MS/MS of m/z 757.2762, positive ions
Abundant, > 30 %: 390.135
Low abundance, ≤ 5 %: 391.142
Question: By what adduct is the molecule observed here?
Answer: [2M+Na]+
Question: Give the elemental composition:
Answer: C19H18FN5O2
Question: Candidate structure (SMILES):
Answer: O=C(CCc1nc(-c2ncccn2)no1)N1CCCC1c1cccc(F)c1
Question: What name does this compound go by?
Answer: 1-[2-(3-fluorophenyl)pyrrolidin-1-yl]-3-[3-(pyrimidin-2-yl)-1,2,4-oxadiazol-5-yl]propan-1-one
Question: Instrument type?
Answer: Bruker timsTOF Pro 2
Question: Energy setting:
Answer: 60 eV
Question: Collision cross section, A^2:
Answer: 254.7
